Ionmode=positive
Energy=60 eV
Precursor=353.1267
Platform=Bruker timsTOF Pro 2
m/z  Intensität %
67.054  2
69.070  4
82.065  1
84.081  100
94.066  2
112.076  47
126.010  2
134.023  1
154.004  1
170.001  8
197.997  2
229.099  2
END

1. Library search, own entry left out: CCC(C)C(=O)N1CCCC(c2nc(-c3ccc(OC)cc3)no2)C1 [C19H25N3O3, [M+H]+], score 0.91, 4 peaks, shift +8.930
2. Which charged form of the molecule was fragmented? [M+H]+
3. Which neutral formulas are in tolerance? C17H21ClN2O4 (+1.2 ppm), C11H21F4N2O4P (+5.4 ppm), C11H19F2N6O3P (-8.5 ppm), C13H17ClN8O2 (+8.9 ppm); 87 CHNOPSFCl formulas within 10 ppm
4. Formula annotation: C17H21ClN2O4
5. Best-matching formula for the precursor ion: C17H22ClN2O4+
6. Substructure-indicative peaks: 84.081 = tetrahydropyridinium (piperidine type)
7. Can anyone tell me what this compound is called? 5-(1-butanoylpiperidine-3-amido)-2-chlorobenzoic acid
8. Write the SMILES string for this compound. c1c(NC(=O)C2CCCN(C(=O)CCC)C2)ccc(Cl)c1C(=O)O
